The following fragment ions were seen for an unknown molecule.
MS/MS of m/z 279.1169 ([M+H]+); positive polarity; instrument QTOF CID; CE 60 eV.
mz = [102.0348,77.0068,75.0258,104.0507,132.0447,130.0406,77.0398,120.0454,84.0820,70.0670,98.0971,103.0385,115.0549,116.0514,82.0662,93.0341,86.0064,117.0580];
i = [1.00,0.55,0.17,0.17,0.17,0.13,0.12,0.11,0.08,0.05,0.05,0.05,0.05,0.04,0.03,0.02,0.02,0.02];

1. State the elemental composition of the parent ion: C14H19N2O2S+
2. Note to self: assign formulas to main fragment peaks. 132.0447 C8H6NO+, 104.0507 C7H6N+, 102.0348 C7H4N+, 77.0068 C2H5OS+, 75.0258 C3H7S+
3. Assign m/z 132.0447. C8H6NO+
4. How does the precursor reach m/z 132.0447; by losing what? C6H13NOS
5. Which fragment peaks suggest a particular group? 77.0398 = phenyl
6. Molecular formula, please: C14H18N2O2S
7. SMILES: N#Cc1ccc(OCCCN2CCS(=O)CC2)cc1
